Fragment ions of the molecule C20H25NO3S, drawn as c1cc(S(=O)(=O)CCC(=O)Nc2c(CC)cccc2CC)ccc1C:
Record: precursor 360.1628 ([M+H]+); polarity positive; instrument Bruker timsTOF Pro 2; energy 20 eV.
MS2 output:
{"msms": [[139.022, 100, "C7H7OS+"], [150.128, 8, "C10H16N+"], [186.128, 6, "C13H16N+"], [204.139, 41, "C13H18NO+"], [211.043, 26, "C10H11O3S+"], [213.040, 2], [342.153, 2, "C20H24NO2S+"], [360.163, 18, "C20H26NO3S+"]]}
CCS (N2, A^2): 187.1
